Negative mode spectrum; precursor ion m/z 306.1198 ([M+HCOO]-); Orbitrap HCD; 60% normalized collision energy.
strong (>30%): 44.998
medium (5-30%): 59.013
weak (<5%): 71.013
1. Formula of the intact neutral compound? C11H19NO6
2. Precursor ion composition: C12H20NO8-
3. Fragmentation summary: 59.013 C2H3O2-, 44.998 CHO2-
4. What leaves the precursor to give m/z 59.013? C10H17NO6
5. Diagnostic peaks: 59.013 = acetate or sugar cross-ring ion
6. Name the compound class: Carbohydrates and carbohydrate conjugates
7. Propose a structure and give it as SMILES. CC(C#N)C(C)OC1OC(CO)C(O)C(O)C1O
